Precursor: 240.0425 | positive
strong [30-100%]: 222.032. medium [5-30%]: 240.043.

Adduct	[M+H]+
Neutral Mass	239.0349
Candidate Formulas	C11H10ClNO3 (+1.3 ppm), C10H10NO4P (+2.0 ppm), C8H11ClFNO4 (-3.5 ppm), C9H6FN3O4 (+4.1 ppm); 11 CHNOPSFCl formulas within 5 ppm
Formula	C11H10ClNO3
Rdbe	7
Smiles	O=C(O)c1cc(N2CCCC2=O)ccc1Cl
Name	2-CHLORO-5-(2-OXOPYRROLIDIN-1-YL)BENZOIC ACID
Instrument	Orbitrap ID-X
Collision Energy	20% (normalized)
